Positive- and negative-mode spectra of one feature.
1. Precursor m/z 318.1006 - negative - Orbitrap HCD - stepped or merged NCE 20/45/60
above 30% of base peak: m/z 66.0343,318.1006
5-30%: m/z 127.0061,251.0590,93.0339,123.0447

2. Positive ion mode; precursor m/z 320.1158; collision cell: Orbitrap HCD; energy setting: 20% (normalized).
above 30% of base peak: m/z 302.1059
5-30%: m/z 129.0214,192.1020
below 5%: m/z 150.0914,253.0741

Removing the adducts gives 319.1079 from 318.1006 as [M-H]-; 319.1085 from 320.1158 as [M+H]+.
Q: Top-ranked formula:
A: C16H18ClN3O2
Q: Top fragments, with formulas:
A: from the [M+H]+ precursor, 302.1059 C16H17ClN3O+; 192.1020 C11H14NO2+; 150.0914 C9H12NO+; 129.0214 C5H6ClN2+
Q: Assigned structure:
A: O=C(CC1(n2cccc2)CCOCC1)Nc1ccc(Cl)cn1
